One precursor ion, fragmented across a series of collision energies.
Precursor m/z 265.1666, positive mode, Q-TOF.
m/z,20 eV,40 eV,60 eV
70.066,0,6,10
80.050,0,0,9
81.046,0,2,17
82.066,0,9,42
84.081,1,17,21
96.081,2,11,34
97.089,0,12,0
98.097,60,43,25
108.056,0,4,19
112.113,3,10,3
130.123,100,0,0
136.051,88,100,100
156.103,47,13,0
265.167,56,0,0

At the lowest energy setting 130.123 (C7H16NO+) is the base peak; at the highest, 136.051 (C6H6N3O+) is.
adduct: [M+H]+
fragments: 156.103 C8H14NO2+; 136.051 C6H6N3O+; 130.123 C7H16NO+; 112.113 C7H14N+; 108.056 C5H6N3+; 98.097 C6H12N+; 97.089 C6H11N+; 96.081 C6H10N+
formula: C13H20N4O2
smiles: C1(C)(OC)CCCN(C(=O)Nc2ccnnc2C)C1
